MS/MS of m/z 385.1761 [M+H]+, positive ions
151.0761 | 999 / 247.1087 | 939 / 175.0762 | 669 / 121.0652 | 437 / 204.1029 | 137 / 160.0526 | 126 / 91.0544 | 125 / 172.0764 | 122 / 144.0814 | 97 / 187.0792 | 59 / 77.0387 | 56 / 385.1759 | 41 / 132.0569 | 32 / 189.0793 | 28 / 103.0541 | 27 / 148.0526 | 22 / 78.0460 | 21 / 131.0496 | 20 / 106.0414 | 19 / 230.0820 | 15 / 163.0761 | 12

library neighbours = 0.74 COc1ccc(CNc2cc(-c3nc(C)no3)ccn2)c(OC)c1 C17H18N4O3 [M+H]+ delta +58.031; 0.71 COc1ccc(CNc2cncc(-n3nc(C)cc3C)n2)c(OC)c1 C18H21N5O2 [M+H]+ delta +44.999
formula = C21H24N2O5
groups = methoxy, urea, benzene ring
smiles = COc1ccc(CN2C(=O)NC3CC2(C)Oc2c(OC)cccc23)c(OC)c1
instrument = Bruker timsTOF Pro 2
collision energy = stepped 20/40/60 eV
ccs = 186.1
